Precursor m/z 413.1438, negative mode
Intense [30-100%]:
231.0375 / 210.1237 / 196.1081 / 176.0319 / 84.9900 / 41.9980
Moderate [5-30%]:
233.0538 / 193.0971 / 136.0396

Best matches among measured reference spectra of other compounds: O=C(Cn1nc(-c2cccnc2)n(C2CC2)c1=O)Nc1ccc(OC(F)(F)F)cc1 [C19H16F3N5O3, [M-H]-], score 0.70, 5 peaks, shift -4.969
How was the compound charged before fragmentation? [M-H]-
Possible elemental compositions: C18H21F3N4O4 (-1.0 ppm), C13H22ClF3N8O2 (+1.1 ppm), C13H27N4O9P (-1.2 ppm), C11H18F4N10O3 (+2.7 ppm), C14H31N4O4PS2 (-3.3 ppm); 89 CHNOPSFCl formulas within 5 ppm
Which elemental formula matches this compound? C18H21F3N4O4
Which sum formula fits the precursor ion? C18H20F3N4O4-
Note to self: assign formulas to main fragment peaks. 84.9900 CF3O-; 41.9980 CNO-
Identify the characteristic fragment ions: 41.9980 = cyanate
Q: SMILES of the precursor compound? CCN1CCC2(CC1)NC(=O)N(CC(=O)Nc1ccc(OC(F)(F)F)cc1)C2=O
Which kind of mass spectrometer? Orbitrap ID-X
Energy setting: NCE 60
